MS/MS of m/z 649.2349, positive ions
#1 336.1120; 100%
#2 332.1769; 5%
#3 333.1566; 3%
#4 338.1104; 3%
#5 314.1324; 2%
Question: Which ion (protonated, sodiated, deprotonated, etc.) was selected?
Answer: [2M+Na]+
Question: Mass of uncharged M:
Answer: 313.1227
Question: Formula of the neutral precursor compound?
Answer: C17H16FN3O2
Question: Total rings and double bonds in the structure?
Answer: 11
Question: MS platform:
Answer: Bruker timsTOF Pro 2
Question: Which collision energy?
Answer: 20/40/60 eV combined
Question: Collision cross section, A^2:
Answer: 250.5
